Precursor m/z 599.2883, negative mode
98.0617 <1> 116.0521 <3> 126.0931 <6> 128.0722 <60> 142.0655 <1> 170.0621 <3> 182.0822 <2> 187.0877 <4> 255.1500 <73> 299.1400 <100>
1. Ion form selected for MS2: [2M-H]-
2. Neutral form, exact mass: 300.1474
3. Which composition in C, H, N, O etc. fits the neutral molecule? C17H20N2O3
4. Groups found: carboxylic acid, amide, benzene ring, indole, pyrrolidine
5. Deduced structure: CC1(C(=O)O)CCN(C(=O)CCc2c[nH]c3ccccc23)C1
6. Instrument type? Bruker timsTOF Pro 2
7. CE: 60 eV
8. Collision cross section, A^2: 239.1
